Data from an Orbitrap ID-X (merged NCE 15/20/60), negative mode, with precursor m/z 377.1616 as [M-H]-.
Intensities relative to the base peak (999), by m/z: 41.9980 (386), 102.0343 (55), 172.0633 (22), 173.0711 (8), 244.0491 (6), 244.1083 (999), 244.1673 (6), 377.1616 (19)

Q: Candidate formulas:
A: C21H22N4O3 (-0.8 ppm), C20H26O7 (+2.7 ppm), C14H28F2O9 (-3.3 ppm); 43 CHNOPSFCl formulas within 5 ppm
Q: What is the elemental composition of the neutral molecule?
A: C21H22N4O3
Q: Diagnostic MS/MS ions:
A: 41.9980 = cyanate
Q: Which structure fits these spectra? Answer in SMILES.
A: CCOc1ncc(C)c2c1C(c1ccc(C#N)cc1OC)C(C(N)=O)=C(C)N2
Q: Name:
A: Finerenone
